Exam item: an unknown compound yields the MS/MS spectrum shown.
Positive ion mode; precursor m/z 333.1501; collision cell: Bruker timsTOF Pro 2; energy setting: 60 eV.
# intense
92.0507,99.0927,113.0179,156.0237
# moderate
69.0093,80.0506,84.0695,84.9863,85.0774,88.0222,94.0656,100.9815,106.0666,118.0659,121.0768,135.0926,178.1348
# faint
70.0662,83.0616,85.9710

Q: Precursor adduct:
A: [M+H]+
Q: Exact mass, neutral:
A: 332.1419
Q: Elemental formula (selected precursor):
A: C15H21N6OS+
Q: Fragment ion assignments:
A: 156.0237 C5H6N3OS+; 113.0179 C4H5N2S+; 99.0927 C5H11N2+
Q: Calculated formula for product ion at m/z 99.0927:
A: C5H11N2+
Q: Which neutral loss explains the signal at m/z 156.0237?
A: C10H15N3
Q: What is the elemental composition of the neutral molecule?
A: C15H20N6OS
Q: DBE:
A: 9
Q: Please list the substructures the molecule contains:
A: tertiary amine; urea; pyridine; piperazine
Q: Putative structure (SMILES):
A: CCc1nnc(NC(=O)N2CCN(Cc3ccccn3)CC2)s1
Q: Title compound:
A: N-(5-ethyl-1,3,4-thiadiazol-2-yl)-4-[(pyridin-2-yl)methyl]piperazine-1-carboxamide
